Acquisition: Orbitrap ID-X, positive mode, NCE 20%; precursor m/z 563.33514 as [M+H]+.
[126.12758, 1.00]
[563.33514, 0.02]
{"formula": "C31H42N6O4", "precursor_ion": "C31H43N6O4+", "fragments": "126.12758 C8H16N+", "class": "Diazinanes / Piperazines", "smiles": "C(CCOc1cc2ncnc(N3CCN(C(=O)Nc4ccc(OC(C)C)cc4)CC3)c2cc1OC)N1CCCCC1", "name": "Tandutinib"}
